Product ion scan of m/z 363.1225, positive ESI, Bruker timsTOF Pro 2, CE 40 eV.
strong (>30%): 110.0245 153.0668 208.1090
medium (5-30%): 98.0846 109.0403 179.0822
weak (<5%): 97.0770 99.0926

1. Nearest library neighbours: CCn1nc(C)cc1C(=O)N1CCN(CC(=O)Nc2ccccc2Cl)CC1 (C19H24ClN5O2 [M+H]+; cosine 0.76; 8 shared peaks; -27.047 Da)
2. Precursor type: [M+H]+
3. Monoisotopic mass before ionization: 362.1146
4. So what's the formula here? C17H19ClN4O3
5. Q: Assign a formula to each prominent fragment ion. 179.0822 C9H11N2O2+, 110.0245 C5H4NO2+, 98.0846 C5H10N2+
6. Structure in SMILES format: Cc1ocnc1C(=O)N1CCN(CC(=O)Nc2ccccc2Cl)CC1
